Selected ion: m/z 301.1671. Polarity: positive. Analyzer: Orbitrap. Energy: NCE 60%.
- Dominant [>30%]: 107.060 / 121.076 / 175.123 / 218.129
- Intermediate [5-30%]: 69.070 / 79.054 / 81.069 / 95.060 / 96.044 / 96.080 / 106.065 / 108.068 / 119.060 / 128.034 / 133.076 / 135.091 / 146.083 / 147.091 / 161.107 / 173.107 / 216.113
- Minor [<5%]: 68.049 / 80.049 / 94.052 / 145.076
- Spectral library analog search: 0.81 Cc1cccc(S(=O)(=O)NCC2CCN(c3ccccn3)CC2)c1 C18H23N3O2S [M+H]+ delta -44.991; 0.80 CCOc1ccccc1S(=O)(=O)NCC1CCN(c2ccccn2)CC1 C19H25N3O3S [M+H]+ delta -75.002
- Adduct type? [M+H]+
- Formula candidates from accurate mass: C10H26Cl2N6 (+0.7 ppm), C16H20N4O2 (+4.0 ppm), C8H25ClN8S (-4.4 ppm); 11 CHNOPSFCl formulas within 5 ppm
- Empirical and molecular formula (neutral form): C16H20N4O2
- Major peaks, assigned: 218.129 C12H16N3O+; 121.076 C7H9N2+; 107.060 C6H7N2+
- Structure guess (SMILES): Cc1cc(C(=O)NCC2CCN(c3ccccn3)CC2)no1
